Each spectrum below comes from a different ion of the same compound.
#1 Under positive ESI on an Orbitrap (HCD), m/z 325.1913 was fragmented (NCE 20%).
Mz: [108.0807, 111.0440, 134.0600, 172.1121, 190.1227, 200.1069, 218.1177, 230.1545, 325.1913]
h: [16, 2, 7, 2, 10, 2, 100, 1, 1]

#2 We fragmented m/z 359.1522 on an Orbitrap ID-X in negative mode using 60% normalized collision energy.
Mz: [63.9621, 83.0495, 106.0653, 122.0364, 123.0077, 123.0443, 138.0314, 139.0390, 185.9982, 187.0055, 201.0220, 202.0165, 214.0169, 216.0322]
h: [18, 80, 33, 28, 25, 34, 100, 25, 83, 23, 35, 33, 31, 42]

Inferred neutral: 324.1840 from 325.1913 as [M+H]+, 324.1828 from 359.1522 as [M+Cl]-
Question: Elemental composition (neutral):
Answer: C20H24N2O2
Question: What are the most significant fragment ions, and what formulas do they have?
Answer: from the [M+Cl]- precursor, 106.0653 C7H8N-, 83.0495 C5H7O-
Question: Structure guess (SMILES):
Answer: Cc1cccc(NC(=O)CCCCC(=O)Nc2cccc(C)c2)c1
